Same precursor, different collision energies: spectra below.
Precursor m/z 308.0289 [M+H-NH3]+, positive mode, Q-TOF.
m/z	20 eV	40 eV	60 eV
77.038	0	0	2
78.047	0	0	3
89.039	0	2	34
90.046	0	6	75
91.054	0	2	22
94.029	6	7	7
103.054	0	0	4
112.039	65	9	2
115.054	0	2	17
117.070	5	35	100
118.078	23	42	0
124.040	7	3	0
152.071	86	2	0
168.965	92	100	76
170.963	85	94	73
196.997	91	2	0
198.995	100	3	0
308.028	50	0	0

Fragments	196.997 C9H10Br+, 168.965 C7H6Br+, 152.071 C8H10NO2+, 118.078 C9H10+, 117.070 C9H9+, 115.054 C9H7+, 112.039 C5H6NO2+, 91.054 C7H7+
Formula	C14H17BrN2O2
Smiles	CC(CNC(=O)C1CC1C(N)=O)c1ccc(Br)cc1
